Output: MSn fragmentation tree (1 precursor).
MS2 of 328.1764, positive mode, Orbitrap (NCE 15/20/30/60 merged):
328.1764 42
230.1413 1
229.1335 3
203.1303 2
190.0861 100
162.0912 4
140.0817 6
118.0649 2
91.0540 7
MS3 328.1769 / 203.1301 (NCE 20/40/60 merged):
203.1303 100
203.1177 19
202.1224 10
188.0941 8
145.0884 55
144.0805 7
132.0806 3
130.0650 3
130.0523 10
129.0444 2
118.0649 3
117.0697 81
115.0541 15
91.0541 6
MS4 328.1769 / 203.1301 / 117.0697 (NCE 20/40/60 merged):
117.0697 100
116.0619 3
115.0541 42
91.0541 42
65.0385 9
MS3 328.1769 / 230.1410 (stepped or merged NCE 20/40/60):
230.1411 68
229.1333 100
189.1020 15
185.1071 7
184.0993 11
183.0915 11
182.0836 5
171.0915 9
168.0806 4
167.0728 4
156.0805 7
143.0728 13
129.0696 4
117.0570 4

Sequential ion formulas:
C17H22N5O2+, minus C5H6O2 gives C12H16N5+
Precursor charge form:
[M+H]+
Which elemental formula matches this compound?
C17H21N5O2
Write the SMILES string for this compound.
O=C(c1ccc(N2CCOCC2)cc1)N1CC(Cn2ccnn2)C1
